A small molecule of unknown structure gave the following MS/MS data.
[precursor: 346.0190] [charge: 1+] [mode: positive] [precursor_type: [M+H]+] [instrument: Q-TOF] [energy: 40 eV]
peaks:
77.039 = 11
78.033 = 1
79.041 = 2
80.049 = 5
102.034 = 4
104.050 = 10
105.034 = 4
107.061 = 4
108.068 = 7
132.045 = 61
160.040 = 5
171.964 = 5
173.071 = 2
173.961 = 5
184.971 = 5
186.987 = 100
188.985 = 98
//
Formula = C15H12BrN3O2
Rdbe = 11
Smiles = CN(C(=O)Cc1noc2ccccc12)c1ncccc1Br
